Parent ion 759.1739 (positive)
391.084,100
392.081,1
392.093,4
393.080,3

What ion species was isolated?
[2M+Na]+
What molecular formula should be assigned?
C17H18ClFN2O4
Instrument:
Bruker timsTOF Pro 2
Energy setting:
40 eV
Collision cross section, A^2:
242.4
